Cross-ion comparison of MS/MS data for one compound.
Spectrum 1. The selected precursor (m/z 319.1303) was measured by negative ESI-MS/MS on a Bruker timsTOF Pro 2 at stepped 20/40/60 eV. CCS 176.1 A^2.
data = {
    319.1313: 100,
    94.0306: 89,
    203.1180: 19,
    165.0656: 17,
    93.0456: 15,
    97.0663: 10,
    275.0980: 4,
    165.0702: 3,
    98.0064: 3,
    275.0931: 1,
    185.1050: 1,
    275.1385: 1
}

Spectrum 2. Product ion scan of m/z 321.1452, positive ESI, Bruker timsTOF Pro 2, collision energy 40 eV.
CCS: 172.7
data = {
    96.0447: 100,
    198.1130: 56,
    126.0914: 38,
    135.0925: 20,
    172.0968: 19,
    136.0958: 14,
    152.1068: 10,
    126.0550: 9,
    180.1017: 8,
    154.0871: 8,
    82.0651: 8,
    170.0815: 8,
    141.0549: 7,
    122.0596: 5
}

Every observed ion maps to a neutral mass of 320.1376 from 319.1303 as [M-H]-, 320.1379 from 321.1452 as [M+H]+.
1. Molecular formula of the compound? C16H20N2O5
2. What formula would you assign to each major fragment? from the [M+H]+ precursor, 198.1130 C10H16NO3+; 172.0968 C8H14NO3+; 135.0925 C8H11N2+; 126.0914 C7H12NO+; 96.0447 C5H6NO+
3. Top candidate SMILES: CC(Oc1cccnc1)C(=O)N1CC2COCCC2(C(=O)O)C1
4. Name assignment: (3aS,7aS)-2-[2-(pyridin-3-yloxy)propanoyl]-octahydropyrano[3,4-c]pyrrole-7a-carboxylic acid
